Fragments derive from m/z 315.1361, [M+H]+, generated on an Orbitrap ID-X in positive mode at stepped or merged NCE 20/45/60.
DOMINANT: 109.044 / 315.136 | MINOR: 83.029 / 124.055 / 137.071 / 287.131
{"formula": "C15H15FN6O", "fragments": "109.044 C7H6F+", "smiles": "Fc1ccc(Cn2nnc3c(N4CCOCC4)ncnc32)cc1"}
